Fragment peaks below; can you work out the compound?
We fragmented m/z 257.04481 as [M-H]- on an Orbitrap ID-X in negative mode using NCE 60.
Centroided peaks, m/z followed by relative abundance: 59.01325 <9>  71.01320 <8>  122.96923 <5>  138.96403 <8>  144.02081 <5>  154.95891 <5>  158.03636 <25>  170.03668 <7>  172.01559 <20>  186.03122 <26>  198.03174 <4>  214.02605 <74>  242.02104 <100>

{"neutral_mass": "258.0528", "precursor_ion": "C14H9O5-", "fragments": "242.02104 C13H6O5-; 214.02605 C12H6O4-; 198.03174 C12H6O3-", "neutral_losses": "CH3 (a methyl radical) to 242.02104", "formula": "C14H10O5", "rdbe": "10", "class": "Benzopyrans", "groups": "phenol, methoxy, benzene ring", "smiles": "COc1cc(O)c2c(=O)c3cc(O)ccc3oc2c1", "name": "Gentisin", "reported_from": "Gentiana lutea, Calophyllum teysmannii, Swertia petiolata and others"}
